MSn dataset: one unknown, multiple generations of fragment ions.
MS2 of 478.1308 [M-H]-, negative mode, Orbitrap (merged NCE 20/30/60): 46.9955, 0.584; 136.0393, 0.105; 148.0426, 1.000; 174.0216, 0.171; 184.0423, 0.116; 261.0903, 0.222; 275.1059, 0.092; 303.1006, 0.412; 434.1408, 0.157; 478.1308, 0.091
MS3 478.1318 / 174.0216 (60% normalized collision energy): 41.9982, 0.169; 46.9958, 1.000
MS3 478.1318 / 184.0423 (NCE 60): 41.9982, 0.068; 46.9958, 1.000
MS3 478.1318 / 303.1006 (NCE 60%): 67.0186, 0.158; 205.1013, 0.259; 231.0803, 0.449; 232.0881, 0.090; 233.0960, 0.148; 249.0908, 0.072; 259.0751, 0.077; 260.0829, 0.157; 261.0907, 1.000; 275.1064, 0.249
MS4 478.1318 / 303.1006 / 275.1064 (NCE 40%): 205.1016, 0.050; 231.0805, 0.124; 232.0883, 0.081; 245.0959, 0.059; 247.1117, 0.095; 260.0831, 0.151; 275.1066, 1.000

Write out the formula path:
C26H24NO6S-, minus C6H9NO3S gives C20H15O3-, minus CO gives C19H15O2-
Formula: C26H25NO6S
Class: Organoheterocyclic compounds > Benzofurans
Smiles: CSCCC(NC(=O)Cc1c(C)c2cc3c(-c4ccc(C)cc4)coc3cc2oc1=O)C(=O)O
Name: EiM07-29218
